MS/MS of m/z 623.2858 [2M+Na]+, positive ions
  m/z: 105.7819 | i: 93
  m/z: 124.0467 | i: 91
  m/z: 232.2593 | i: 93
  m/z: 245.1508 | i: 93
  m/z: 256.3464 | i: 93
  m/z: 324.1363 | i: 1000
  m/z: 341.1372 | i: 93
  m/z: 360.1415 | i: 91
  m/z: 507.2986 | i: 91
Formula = C17H20N2O3
Precursor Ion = C34H40N4NaO6+
Instrument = Bruker timsTOF Pro 2
Collision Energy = stepped 20/40/60 eV
Ccs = 230.7
